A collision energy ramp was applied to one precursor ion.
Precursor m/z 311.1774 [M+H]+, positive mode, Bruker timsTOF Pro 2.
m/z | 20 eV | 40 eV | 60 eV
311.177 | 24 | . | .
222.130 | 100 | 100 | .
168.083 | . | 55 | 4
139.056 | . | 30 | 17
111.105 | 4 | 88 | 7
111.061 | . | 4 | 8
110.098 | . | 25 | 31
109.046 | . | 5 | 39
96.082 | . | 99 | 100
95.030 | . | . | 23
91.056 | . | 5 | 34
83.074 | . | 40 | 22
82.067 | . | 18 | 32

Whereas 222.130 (C13H17FNO+) is the most intense fragment under gentle conditions, 96.082 (C6H10N+) prevails under harsh ones.
FRAGMENTS	222.130 C13H17FNO+; 168.083 C9H11FNO+; 139.056 C8H8FO+; 111.105 C7H13N+; 110.098 C7H12N+; 109.046 C7H6F+; 96.082 C6H10N+; 95.030 C6H4F+
FORMULA	C16H23FN2O3
SMILES	CN(CC(=O)O)C1CCN(CCOc2ccccc2F)CC1
